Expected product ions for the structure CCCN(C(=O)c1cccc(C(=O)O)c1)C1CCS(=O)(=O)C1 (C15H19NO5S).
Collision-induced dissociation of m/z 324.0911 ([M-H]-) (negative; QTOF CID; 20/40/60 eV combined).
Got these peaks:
W [0-5%]: 77.0404, 202.1237, 214.1234, 280.1023
M [5-30%]: 90.9867
S [30-100%]: 162.0926, 206.0825, 324.0917
